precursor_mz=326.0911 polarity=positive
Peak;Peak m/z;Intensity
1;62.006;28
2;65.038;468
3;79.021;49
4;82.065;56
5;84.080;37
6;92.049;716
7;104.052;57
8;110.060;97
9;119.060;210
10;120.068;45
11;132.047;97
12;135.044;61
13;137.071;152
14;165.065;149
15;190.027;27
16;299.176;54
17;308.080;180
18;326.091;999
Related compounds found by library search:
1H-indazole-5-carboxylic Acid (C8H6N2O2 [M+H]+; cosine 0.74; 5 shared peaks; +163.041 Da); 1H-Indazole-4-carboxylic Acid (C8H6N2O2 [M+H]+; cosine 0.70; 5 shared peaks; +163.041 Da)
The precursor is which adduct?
[M+H]+
Possible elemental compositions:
C15H11F4N3O (0.0 ppm), C14H16ClN3O4 (+2.7 ppm), C13H21Cl2NO4 (-2.9 ppm), C11H18F2N3O2PS (+3.9 ppm); 34 CHNOPSFCl formulas within 5 ppm
Formula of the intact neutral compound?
C15H11F4N3O
Which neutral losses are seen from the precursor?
H2O (water) to 308.080
How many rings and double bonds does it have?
10
Write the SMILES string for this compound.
O=C(Nc1ccc(F)c(C(F)(F)F)c1)c1cc(C2CC2)ncn1
MS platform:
Orbitrap ID-X
Collision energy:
merged NCE 20/45/60
